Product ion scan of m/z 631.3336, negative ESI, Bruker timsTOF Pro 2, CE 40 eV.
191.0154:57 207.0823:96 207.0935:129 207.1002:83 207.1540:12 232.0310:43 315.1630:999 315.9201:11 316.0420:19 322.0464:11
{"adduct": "[2M-H]-", "formula": "C17H21FN4O", "precursor_ion": "C34H41F2N8O2-", "rdbe": "9", "smiles": "CCc1cc(CNC(=O)C2CCN(c3ccccc3F)C2)[nH]n1"}
